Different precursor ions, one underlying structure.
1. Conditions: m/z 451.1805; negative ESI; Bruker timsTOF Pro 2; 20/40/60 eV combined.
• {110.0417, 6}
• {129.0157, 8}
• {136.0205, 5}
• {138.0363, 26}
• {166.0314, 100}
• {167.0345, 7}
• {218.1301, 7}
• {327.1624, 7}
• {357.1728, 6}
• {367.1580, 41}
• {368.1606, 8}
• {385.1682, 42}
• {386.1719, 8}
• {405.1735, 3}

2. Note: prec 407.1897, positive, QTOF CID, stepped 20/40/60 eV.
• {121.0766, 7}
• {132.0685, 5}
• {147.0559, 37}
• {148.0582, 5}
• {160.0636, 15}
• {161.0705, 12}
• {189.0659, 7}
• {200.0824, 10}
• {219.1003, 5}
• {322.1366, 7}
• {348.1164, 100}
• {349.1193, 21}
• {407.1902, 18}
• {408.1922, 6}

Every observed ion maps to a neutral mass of 406.1823 from 451.1805 as [M+HCOO]-, 406.1824 from 407.1897 as [M+H]+.
1. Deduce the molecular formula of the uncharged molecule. C20H24F2N4O3
2. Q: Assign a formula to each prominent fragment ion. from the [M+HCOO]- precursor, 385.1682 C20H22FN4O3-; 367.1580 C20H20FN4O2-; 166.0314 C8H5FNO2-; 138.0363 C7H5FNO-; 129.0157 C6H3F2O-
3. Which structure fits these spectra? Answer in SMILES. CC(C)NC(=O)c1cnn2c1CC(CNC(=O)COc1ccc(F)cc1F)CC2
